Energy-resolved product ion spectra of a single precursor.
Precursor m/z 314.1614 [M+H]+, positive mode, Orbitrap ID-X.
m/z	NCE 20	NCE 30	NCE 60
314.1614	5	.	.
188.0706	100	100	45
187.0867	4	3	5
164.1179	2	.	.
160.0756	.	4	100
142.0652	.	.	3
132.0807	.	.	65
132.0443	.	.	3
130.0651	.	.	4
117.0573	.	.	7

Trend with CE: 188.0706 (C11H10NO2+) dominant early, 160.0756 (C10H10NO+) dominant late.
Annotated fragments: 188.0706 C11H10NO2+, 160.0756 C10H10NO+, 132.0807 C9H10N+. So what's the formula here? C16H19N5O2. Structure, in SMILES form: CC(NC(=O)c1ccccc1N1CCCC1=O)c1nncn1C.
